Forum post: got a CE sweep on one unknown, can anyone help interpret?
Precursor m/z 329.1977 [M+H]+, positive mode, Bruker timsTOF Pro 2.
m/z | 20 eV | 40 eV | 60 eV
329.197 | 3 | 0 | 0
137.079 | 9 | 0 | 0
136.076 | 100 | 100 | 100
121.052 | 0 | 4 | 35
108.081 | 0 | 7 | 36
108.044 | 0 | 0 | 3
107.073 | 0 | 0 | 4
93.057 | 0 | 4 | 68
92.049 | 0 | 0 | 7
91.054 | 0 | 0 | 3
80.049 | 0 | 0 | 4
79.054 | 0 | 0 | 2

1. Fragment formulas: 136.076 C8H10NO+; 108.081 C7H10N+; 93.057 C6H7N+
2. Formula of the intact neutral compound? C18H24N4O2
3. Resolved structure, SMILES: CCc1c(C(=O)N2CC3CCCC3(c3nc(C)no3)C2)ccn1C
